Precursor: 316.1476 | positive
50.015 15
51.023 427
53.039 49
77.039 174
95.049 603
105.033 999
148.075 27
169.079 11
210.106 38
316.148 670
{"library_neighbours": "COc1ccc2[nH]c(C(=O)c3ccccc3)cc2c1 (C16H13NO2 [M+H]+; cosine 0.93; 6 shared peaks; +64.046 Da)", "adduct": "[M+H]+", "formula": "C17H21N3OS", "fragments": "210.106 C10H16N3S+; 105.033 C7H5O+; 77.039 C6H5+; 53.039 C4H5+; 51.023 C4H3+", "smiles": "CC(C)c1cnc(N2CCN(C(=O)c3ccccc3)CC2)s1", "instrument": "Orbitrap ID-X, MSn scans merged into one pseudo-MS2", "collision_energy": "merged NCE 20/30/40/60"}
